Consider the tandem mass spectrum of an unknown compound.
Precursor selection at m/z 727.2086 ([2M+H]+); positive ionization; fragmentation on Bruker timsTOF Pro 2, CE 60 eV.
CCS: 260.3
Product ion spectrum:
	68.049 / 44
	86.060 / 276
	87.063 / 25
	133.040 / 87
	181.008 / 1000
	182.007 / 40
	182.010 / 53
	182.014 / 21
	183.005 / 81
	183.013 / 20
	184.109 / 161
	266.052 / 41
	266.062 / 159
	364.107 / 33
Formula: C15H17N5O4S. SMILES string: CCc1noc(C2CC(O)CN2S(=O)(=O)c2c[nH]c3ncccc23)n1.
